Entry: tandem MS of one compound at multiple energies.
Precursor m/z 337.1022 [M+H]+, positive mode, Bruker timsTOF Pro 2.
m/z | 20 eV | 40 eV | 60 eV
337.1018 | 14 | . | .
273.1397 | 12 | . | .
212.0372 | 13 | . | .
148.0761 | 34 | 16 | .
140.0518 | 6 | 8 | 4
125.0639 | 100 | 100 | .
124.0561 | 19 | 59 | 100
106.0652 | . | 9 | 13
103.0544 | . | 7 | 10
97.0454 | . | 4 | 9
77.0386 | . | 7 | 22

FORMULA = C16H17FN2O3S
NAME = N-{5-[(3-fluoro-4-methylphenyl)sulfamoyl]-2-methylphenyl}acetamide
SMILES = CC(=O)Nc1cc(S(=O)(=O)Nc2ccc(C)c(F)c2)ccc1C
